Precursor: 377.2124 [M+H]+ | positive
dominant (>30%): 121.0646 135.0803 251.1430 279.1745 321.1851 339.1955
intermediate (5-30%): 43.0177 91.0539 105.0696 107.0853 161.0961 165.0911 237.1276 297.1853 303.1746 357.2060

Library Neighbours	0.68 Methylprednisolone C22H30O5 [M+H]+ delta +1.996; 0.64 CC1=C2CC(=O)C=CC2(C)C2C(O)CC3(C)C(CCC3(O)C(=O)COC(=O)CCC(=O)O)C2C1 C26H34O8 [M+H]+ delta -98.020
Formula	C22H29FO4
Smiles	CC(=O)C1(O)CCC2C3CC(C)C4=CC(=O)C=CC4(C)C3(F)C(O)CC21C
Name	fluorometholone
Instrument	Orbitrap ID-X
Collision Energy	NCE 15/20/60 merged
